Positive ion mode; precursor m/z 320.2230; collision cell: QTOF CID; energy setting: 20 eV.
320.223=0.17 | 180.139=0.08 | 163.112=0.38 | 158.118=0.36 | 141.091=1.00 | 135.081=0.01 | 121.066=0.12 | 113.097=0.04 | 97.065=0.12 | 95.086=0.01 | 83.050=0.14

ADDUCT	[M+H]+
FORMULA	C19H29NO3
RDBE	6
SMILES	COc1cccc(CC(C)(C)NC(=O)C(C)C2CCOCC2)c1
